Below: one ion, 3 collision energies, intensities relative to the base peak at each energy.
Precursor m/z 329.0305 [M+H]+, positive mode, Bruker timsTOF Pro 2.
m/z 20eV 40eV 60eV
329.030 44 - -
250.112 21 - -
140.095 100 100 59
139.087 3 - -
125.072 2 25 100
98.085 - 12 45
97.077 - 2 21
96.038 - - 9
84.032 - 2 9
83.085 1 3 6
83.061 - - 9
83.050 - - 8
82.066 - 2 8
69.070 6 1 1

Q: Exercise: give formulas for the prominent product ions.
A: 250.112 C13H15FN2O2+; 140.095 C7H12N2O+; 98.085 C5H10N2+; 97.077 C5H9N2+
Q: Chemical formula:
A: C13H14BrFN2O2
Q: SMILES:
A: CC(C)(C)c1nnc(COc2ccc(F)cc2Br)o1
